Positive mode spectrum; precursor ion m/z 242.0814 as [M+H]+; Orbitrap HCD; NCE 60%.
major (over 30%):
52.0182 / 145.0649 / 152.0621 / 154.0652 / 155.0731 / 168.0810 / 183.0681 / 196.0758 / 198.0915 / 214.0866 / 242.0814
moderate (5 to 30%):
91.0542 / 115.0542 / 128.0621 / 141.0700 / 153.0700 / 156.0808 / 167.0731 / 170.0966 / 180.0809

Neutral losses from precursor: CO (carbon monoxide) to 214.0866, CO2 (carbon dioxide) to 198.0915, CH2O2 (formic acid (or H2O + CO)) to 196.0758
Formula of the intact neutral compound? C14H11NO3
Structure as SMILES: O=C(O)c1cncc(-c2ccc3c(c2)CCO3)c1
